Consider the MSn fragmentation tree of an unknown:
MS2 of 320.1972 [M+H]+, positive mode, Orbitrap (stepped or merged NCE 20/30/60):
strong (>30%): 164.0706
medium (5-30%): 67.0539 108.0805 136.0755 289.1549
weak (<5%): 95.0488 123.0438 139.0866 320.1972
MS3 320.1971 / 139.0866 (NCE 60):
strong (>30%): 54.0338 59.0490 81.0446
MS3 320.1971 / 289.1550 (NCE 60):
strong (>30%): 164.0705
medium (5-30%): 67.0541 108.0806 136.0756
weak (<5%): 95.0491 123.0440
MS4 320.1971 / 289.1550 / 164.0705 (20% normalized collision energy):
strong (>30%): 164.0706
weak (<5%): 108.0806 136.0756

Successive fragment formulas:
C17H26N3O3+, minus C10H15NO2 gives C7H11N2O+
C17H26N3O3+, minus CH5N gives C16H21N2O3+, minus C7H11NO gives C9H10NO2+
formula	C17H25N3O3
smiles	CCc1cc(C(=O)N(CC(=O)NC)CC2CCC2)cn(C)c1=O
